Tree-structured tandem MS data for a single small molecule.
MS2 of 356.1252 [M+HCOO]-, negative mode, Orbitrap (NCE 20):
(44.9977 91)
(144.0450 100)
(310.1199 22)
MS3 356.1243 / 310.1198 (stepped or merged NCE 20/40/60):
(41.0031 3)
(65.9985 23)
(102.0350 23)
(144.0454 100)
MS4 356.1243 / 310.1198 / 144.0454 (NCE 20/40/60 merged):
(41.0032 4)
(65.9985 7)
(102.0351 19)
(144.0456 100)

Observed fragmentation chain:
C18H18N3O5-, minus CH2O2 gives C17H16N3O3-, minus C8H10N2O2 gives C9H6NO-
What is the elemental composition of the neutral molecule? C17H17N3O3. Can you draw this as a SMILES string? o1nc(CNC(=O)Cc2c(C)noc2C)cc1-c1ccccc1.
